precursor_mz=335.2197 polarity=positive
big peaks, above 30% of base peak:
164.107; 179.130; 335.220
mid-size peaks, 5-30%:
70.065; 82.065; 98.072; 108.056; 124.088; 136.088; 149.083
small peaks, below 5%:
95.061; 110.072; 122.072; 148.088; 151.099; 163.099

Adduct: [M+H]+
Formula: C16H26N6O2
Rdbe: 7
Name: 1-{2-[4-(5-methyl-1H-pyrazol-3-yl)piperazin-1-yl]acetyl}piperidine-3-carboxamide
Smiles: C(N)(=O)C1CCCN(C(=O)CN2CCN(c3cc(C)[nH]n3)CC2)C1
Instrument: Bruker timsTOF Pro 2
Collision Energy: 20/40/60 eV combined
Ccs: 183.7
